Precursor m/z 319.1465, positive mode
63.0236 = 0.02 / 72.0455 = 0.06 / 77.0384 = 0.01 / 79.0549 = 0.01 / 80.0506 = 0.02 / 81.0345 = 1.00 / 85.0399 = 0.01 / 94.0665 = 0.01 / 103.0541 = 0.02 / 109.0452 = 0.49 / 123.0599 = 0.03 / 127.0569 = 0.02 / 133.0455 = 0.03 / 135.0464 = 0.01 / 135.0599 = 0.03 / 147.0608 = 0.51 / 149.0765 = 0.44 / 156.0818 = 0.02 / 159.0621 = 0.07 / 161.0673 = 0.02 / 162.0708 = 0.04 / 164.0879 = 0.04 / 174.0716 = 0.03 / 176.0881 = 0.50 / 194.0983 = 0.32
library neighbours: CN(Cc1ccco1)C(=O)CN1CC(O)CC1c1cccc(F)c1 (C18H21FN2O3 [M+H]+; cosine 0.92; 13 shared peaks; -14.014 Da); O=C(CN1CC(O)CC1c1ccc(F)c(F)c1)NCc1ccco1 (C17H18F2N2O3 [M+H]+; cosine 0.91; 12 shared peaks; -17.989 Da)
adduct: [M+H]+
candidate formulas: C19H23ClO2 (+1.8 ppm), C17H19FN2O3 (+3.9 ppm), C12H25F2O5P (-4.9 ppm), C11H20FN6O2P (+7.2 ppm); 46 CHNOPSFCl formulas within 10 ppm
formula: C17H19FN2O3
fragments: 176.0881 C11H11FN+, 147.0608 C10H8F+, 109.0452 C7H6F+
groups: amide; alcohol; tertiary amine; benzene ring; pyrrolidine; furan; aryl fluoride
smiles: O=C(CN1CC(O)CC1c1cccc(F)c1)NCc1ccco1
instrument: Bruker timsTOF Pro 2
collision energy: 40 eV
